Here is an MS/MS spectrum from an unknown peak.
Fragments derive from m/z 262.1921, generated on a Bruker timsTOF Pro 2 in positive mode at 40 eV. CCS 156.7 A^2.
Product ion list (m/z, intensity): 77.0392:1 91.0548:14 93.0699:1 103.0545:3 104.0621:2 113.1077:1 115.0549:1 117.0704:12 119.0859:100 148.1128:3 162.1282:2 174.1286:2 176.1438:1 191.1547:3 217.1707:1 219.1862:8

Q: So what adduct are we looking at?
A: [M+H]+
Q: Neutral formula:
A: C15H23N3O
Q: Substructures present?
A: tertiary amine; urea; benzene ring
Q: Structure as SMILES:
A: Cc1ccc(CCN2CCCN(C(N)=O)CC2)cc1
